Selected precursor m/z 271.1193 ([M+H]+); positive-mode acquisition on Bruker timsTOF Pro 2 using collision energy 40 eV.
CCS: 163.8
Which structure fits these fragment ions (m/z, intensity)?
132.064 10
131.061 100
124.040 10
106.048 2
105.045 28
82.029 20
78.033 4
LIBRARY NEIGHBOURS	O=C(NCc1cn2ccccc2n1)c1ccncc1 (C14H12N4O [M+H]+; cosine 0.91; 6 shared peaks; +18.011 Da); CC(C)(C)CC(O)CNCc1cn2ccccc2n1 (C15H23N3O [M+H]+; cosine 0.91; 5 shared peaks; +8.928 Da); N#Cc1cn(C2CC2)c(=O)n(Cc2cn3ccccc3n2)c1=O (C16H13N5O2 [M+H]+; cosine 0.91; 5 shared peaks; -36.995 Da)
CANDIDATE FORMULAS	C6H16ClFN8O (+0.2 ppm), C14H14N4O2 (+1.3 ppm), C9H15ClN8 (+4.5 ppm), C13H19ClN2O2 (-5.5 ppm); 22 CHNOPSFCl formulas within 10 ppm
FORMULA	C14H14N4O2
PRECURSOR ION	C14H15N4O2+
GROUPS	amide, pyridine, imidazole
SMILES	Cc1noc(C)c1C(=O)NCc1cn2ccccc2n1
